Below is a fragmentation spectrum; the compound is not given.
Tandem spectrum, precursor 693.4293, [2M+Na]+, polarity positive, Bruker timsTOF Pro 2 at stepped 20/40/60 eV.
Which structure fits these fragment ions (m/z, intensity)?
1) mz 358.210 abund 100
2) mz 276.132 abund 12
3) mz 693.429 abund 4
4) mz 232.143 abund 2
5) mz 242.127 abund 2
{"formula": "C18H29N3O3", "smiles": "Cc1c(NC(=O)C(C)(O)C2CCC2)c(=O)n(C2CCCCC2)n1C"}
